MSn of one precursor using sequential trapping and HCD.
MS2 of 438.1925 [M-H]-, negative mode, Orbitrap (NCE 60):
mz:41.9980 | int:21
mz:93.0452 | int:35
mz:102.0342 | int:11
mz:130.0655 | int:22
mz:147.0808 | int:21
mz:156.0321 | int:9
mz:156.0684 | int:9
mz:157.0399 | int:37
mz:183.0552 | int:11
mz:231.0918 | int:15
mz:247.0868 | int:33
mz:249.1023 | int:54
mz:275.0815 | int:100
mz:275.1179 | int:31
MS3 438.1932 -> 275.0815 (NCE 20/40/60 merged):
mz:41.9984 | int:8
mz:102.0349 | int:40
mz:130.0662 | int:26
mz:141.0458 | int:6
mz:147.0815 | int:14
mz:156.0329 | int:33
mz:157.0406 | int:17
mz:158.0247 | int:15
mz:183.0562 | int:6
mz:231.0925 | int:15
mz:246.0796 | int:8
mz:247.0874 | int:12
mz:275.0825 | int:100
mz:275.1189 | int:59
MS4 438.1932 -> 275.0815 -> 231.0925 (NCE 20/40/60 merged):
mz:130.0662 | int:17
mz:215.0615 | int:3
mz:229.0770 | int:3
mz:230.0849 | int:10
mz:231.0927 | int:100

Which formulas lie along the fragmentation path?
C26H24N5O2- -(C9H13N3)-> C17H11N2O2- -(CO2)-> C16H11N2-
FORMULA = C26H25N5O2
SMILES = c1ccc(C)cc1C(=O)Nc1c(C(=O)N2CCN(c3ccccn3)CC2)[nH]c2ccccc12
